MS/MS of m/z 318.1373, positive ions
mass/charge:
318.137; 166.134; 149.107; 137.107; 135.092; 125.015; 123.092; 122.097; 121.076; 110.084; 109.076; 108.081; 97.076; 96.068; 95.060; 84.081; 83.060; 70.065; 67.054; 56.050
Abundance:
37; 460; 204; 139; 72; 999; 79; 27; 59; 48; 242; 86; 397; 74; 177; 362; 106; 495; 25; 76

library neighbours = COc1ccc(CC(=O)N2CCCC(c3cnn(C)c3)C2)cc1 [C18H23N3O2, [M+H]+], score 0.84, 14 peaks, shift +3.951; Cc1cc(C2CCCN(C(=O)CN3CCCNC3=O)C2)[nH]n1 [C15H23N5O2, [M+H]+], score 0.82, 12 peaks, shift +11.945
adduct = [M+H]+
neutral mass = 317.1295
formula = C17H20ClN3O
rdbe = 9
smiles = C1CCC(c2cncn2C)CN1C(=O)Cc1ccccc1Cl
instrument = Orbitrap ID-X
collision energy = NCE 60
